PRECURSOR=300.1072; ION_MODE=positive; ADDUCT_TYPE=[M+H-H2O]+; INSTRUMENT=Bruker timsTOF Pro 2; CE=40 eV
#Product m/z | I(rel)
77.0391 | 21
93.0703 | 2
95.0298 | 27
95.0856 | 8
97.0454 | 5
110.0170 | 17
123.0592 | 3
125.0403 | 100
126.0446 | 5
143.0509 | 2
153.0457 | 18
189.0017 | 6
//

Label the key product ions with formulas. 153.0457 C4H11NO3S+, 125.0403 C7H6FO+, 110.0170 C6H3FO+, 95.0298 C6H4F+, 77.0391 C6H5+. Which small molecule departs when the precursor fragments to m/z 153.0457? C10H8F. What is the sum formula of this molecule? C14H20FNO4S. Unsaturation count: 5. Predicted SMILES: COc1cc(S(=O)(=O)NCC2CCCCC2O)ccc1F.
